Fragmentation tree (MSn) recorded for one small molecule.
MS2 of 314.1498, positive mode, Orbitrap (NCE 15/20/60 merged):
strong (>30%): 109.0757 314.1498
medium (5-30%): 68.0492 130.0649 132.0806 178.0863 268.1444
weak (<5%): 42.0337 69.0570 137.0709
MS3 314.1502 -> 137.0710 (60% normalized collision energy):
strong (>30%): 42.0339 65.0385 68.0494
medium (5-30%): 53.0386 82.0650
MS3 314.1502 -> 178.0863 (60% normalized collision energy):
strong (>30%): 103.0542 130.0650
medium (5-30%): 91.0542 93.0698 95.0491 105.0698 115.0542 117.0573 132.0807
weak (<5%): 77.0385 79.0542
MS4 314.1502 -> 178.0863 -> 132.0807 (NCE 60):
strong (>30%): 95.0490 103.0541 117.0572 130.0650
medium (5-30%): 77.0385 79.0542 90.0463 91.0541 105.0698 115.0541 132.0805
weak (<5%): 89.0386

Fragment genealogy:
C17H20N3O3+ -(C10H11NO2)-> C7H9N2O+
C17H20N3O3+ -(C7H8N2O)-> C10H12NO2+ -(CH2O2)-> C9H10N+
ADDUCT: [M+H]+
FORMULA: C17H19N3O3
SMILES: Cc1n[nH]c(C)c1CC(=O)N1Cc2ccccc2C(C(=O)O)C1
